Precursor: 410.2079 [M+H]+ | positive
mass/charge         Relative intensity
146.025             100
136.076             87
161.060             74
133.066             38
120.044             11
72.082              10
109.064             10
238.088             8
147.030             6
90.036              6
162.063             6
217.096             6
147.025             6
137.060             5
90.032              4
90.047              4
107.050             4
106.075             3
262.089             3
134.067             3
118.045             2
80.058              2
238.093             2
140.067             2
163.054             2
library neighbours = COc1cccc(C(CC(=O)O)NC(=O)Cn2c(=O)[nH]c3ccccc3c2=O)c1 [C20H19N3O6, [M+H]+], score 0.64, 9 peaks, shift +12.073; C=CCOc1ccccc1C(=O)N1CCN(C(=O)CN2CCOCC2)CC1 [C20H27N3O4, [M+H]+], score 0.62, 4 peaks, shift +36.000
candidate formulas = C16H32F4NO4P (+0.3 ppm), C23H27N3O4 (+1.1 ppm), C18H33F2N3OS2 (-6.6 ppm), C20H28F5NO2 (-8.3 ppm); 88 CHNOPSFCl formulas within 10 ppm
formula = C23H27N3O4
precursor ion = C23H28N3O4+
groups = amide; methoxy; benzene ring; pyrrolidine
smiles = C(CC(=O)Nc1ccccc1C(=O)N1CCCC1)(NC(C)=O)c1ccc(OC)cc1
name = 3-acetamido-3-(4-methoxyphenyl)-N-[2-(pyrrolidine-1-carbonyl)phenyl]propanamide
instrument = Bruker timsTOF Pro 2
collision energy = 60 eV
ccs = 268.9
